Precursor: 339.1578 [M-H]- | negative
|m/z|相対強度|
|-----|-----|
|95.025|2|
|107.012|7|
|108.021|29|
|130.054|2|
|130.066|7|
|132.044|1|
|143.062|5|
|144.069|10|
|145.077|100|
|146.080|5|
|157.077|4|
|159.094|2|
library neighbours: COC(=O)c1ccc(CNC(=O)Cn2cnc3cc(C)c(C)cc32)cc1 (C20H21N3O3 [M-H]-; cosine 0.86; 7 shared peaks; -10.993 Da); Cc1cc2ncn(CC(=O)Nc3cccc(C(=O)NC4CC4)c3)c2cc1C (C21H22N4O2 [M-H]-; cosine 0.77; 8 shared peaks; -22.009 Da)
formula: C17H20N6O2
name: 2-{4-[2-(5,6-dimethyl-1H-1,3-benzodiazol-1-yl)acetamido]-1H-pyrazol-1-yl}-N-methylacetamide
smiles: CNC(=O)Cn1cc(NC(=O)Cn2cnc3cc(C)c(C)cc32)cn1
instrument: Bruker timsTOF Pro 2
collision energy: 60 eV
ccs: 191.8
